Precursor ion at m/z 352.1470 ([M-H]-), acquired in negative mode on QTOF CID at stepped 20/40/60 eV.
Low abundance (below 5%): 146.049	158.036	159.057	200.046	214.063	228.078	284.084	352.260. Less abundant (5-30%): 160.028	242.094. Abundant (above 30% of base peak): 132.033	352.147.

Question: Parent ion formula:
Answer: C20H19FN3O2-
Question: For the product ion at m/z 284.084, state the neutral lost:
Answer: C5H8
Question: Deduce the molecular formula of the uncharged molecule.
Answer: C20H20FN3O2
Question: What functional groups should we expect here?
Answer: amide; benzene ring; imidazole; aryl fluoride
Question: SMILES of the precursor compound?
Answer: c1cc(C(=O)N(Cc2cccc(F)c2)C2CCCC2)cc2[nH]c(=O)[nH]c12
